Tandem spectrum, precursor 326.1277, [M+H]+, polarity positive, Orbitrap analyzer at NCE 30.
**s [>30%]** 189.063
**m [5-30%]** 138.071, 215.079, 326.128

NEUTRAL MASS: 325.1202
FORMULA: C16H15F4N3
FRAGMENTS: 215.079 C10H10F3N2+, 189.063 C8H8F3N2+, 138.071 C8H9FN+
SMILES: c1ccc(N2CCN(c3cc(C(F)(F)F)ccn3)CC2)c(F)c1
NAME: 1-(2-fluorophenyl)-4-[4-(trifluoromethyl)pyridin-2-yl]piperazine
